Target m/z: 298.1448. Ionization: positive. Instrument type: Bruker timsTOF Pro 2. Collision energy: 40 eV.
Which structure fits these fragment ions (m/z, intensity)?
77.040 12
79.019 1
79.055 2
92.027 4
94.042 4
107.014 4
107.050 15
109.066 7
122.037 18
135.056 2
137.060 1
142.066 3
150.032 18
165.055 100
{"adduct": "[M+H]+", "formula": "C18H19NO3", "groups": "amide, methoxy, benzene ring", "smiles": "COc1ccc(OC)c(C(=O)N2CCc3ccccc3C2)c1"}
